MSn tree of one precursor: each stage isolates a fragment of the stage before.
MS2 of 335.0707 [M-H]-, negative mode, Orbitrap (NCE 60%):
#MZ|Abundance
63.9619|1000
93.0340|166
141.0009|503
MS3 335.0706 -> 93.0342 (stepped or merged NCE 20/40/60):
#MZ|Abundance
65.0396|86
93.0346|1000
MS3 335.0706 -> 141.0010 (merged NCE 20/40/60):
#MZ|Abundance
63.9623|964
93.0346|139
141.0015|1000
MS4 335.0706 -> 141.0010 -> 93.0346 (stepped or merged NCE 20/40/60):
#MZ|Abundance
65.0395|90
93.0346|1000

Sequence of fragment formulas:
C15H15N2O5S- -(C9H10N2O4S)-> C6H5O-
C15H15N2O5S- -(C9H10N2O3)-> C6H5O2S- -(OS)-> C6H5O-
Q: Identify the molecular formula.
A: C15H16N2O5S
Q: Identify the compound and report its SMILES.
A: Cc1cc(C2CCCN2S(=O)(=O)c2ccccc2C(=O)O)on1
